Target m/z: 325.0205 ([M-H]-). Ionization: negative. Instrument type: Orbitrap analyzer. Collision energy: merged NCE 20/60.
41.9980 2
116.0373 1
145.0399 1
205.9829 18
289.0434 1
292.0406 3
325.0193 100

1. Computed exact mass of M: 326.0281
2. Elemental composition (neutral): C17H11ClN2OS
3. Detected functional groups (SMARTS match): benzene ring, thiophene, pyrimidine, aryl chloride
4. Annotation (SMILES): O=c1nc(Cc2csc3ccc(Cl)cc23)[nH]c2ccccc12
